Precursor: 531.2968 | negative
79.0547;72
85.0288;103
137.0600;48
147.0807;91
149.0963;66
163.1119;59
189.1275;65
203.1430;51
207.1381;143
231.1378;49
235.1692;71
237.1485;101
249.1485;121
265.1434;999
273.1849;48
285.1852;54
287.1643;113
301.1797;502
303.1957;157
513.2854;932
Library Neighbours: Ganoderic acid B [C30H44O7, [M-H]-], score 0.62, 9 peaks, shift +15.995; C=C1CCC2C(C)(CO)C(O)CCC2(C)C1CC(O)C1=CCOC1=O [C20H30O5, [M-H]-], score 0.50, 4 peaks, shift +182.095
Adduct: [M-H]-
Formula: C30H44O8
Fragments: 513.2854 C30H41O7-; 301.1797 C19H25O3-; 265.1434 C15H21O4-
Neutral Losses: H2O (water) to 513.2854
Np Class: Terpenoids > Triterpenoids > Lanostane, Tirucallane and Euphane triterpenoids
Smiles: CC(CC(=O)CC(C)C1CC(=O)C2(C)C3=C(C(=O)C(O)C12C)C1(C)CCC(O)C(C)(C)C1CC3O)C(=O)O
Name: Ganoderic Acid G
Instrument: Orbitrap ID-X
Collision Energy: merged NCE 15/20/60
